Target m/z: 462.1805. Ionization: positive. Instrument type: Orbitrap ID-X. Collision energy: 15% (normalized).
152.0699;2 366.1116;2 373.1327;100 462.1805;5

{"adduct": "[M+H]+", "formula": "C21H27N5O5S", "fragments": "373.1327 C18H21N4O3S+", "name": "AR-C155858", "smiles": "Cc1n[nH]c(C)c1Cc1sc2c(c1C(=O)N1CC(O)CO1)c(=O)n(C)c(=O)n2CC(C)C"}
